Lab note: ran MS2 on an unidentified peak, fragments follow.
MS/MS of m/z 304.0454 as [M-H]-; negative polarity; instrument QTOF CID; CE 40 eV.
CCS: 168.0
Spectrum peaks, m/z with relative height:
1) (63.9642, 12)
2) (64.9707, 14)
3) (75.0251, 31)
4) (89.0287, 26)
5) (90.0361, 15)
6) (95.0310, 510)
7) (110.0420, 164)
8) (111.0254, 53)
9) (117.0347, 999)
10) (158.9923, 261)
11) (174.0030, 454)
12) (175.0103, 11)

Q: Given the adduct [M-H]-, what is the neutral mass? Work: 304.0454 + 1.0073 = 305.0527 Da.
Elemental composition C15H12FNO3S (+1.6 ppm, RDBE 10), picked from 59 formulas within 10 ppm.
The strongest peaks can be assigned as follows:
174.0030 C6H5FNO2S-, loss of C9H6O
158.9923 C6H4FO2S-, loss of C9H7NO
117.0347 C8H5O-, loss of C7H6FNO2S
95.0310 C6H4F-, loss of C9H7NO3S
Explained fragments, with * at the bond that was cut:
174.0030 *NS(=O)(=O)c1cccc(F)c1
158.9923 *S(=O)(=O)c1cccc(F)c1
117.0347 *c1cc2ccccc2o1
95.0310 *c1cccc(F)c1
With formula C15H12FNO3S, the structure that explains the spectrum is O=S(=O)(NCc1cc2ccccc2o1)c1cccc(F)c1.
